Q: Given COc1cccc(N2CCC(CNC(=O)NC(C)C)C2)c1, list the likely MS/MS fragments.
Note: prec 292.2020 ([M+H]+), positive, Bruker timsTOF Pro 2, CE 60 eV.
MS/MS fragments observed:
- Major (30-100%): 77.0389 [C6H5+], 107.0496 [C7H7O+], 108.0574, 134.0606 [C8H8NO+], 136.0765 [C8H10NO+], 174.0917 [C11H12NO+]
- Moderate (5-30%): 92.0262, 93.0580 [C6H7N+], 118.0656 [C8H8N+], 121.0528 [C7H7NO+], 144.0815 [C10H10N+], 145.0890 [C10H11N+], 146.0963 [C10H12N+], 148.0761 [C9H10NO+], 160.0763 [C10H10NO+], 162.0918 [C10H12NO+], 173.0842 [C11H11NO+], 175.0987 [C11H13NO+], 188.1074 [C12H14NO+]
Ion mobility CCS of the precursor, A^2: 170.8
